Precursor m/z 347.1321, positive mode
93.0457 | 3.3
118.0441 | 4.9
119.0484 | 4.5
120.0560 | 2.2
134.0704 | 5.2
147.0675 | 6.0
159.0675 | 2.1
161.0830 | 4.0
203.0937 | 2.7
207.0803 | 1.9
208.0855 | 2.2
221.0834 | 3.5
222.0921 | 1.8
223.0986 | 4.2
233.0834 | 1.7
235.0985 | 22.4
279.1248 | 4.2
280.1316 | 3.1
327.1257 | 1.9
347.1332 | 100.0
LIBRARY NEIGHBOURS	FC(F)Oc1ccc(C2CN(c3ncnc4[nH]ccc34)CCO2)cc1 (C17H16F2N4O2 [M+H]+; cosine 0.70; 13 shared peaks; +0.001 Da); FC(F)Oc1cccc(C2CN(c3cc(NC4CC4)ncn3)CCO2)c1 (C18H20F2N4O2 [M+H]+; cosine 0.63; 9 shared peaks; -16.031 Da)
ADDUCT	[M+H]+
NEUTRAL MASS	346.1241
FORMULA	C17H16F2N4O2
FRAGMENTS	280.1316 C16H16N4O+, 119.0484 C8H7O+
GROUPS	benzene ring; morpholine; pyrimidine
SMILES	FC(F)Oc1cccc(C2CN(c3ncnc4[nH]ccc34)CCO2)c1
INSTRUMENT	Bruker timsTOF Pro 2
COLLISION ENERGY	stepped 20/40/60 eV
CCS	178.7
